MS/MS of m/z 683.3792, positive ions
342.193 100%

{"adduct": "[2M+H]+", "neutral_mass": "341.1852", "formula": "C18H23N5O2", "fragments": "342.193 C18H24N5O2+", "instrument": "Bruker timsTOF Pro 2", "collision_energy": "20 eV", "ccs": "256.2"}
